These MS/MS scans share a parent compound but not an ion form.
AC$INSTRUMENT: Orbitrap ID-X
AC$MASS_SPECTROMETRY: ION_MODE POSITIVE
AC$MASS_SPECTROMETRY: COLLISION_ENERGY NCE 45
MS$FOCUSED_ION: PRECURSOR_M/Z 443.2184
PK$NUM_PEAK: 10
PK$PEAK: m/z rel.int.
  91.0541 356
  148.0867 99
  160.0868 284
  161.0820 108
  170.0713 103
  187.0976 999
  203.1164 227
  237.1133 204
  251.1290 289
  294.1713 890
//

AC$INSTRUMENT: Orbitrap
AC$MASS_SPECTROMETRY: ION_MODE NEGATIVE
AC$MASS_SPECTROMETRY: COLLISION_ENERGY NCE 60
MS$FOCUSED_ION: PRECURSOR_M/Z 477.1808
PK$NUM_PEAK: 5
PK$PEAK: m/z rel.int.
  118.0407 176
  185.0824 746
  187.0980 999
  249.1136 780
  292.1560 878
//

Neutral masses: 442.2111 from 443.2184 as [M+H]+; 442.2114 from 477.1808 as [M+Cl]-.
Molecular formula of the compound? C25H26N6O2
Key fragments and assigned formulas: from the [M+H]+ precursor, 294.1713 C17H20N5+, 251.1290 C15H15N4+, 187.0976 C10H11N4+, 160.0868 C9H10N3+, 91.0541 C7H7+
Structure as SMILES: C1CN(C(=O)Nc2ccc(OC)cc2)CC12Nc1cccnc1N=C2NCc1ccccc1
